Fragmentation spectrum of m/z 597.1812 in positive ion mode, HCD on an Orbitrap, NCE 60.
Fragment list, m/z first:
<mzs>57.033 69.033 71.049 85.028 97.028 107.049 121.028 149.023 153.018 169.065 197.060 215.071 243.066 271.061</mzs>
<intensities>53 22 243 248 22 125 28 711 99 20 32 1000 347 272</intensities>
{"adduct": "[M+H]+", "formula": "C27H32O15", "smiles": "CC1OC(OCC2OC(Oc3cc(O)cc4c3C(=O)C(O)(Cc3ccc(O)cc3)O4)C(O)C(O)C2O)C(O)C(O)C1O"}
